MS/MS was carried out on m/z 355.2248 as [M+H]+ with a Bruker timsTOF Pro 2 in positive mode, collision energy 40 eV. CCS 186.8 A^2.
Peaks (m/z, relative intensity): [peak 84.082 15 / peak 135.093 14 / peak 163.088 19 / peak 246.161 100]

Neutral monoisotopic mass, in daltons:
354.2168
Give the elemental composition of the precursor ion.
C19H27N6O+
Give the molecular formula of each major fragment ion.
246.161 C14H20N3O+, 163.088 C9H11N2O+, 135.093 C8H11N2+, 84.082 C5H10N+
Which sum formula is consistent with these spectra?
C19H26N6O
Which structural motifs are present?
amide, pyrrolidine, pyrazole
Identify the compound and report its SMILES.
C(C1CCCN1C(=O)Cc1n[nH]c2c1CCCC2)n1cc(C2CC2)nn1
